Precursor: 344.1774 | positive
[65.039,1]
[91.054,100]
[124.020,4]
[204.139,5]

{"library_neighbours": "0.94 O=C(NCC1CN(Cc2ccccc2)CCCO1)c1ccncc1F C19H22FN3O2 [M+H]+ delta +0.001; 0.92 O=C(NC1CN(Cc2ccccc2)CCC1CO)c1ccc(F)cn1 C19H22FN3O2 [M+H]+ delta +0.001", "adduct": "[M+H]+", "formula": "C19H22FN3O2", "fragments": "204.139 C13H18NO+, 124.020 C6H3FNO+, 91.054 C7H7+", "smiles": "c1ncc(C(=O)NC2CN(Cc3ccccc3)CCC2CO)cc1F", "instrument": "Bruker timsTOF Pro 2", "collision_energy": "40 eV", "ccs": "187.7"}
